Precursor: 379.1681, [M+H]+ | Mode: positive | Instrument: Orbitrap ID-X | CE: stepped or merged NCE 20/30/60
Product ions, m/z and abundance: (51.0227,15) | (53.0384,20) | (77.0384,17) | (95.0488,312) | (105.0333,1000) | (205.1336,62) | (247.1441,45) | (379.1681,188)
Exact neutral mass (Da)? 378.1613. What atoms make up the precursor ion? C19H27N2O4S+. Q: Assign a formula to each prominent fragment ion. 205.1336 C12H17N2O+, 105.0333 C7H5O+, 95.0488 C6H7O+. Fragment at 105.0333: C7H5O+. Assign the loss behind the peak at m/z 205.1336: C7H10O3S. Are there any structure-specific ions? 105.0333 = benzoyl. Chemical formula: C19H26N2O4S. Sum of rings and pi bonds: 8. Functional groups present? amide; benzene ring. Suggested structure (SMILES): N1(C(=O)c2ccccc2)CCCN(C(=O)CS(=O)(=O)C2CCCC2)CC1.
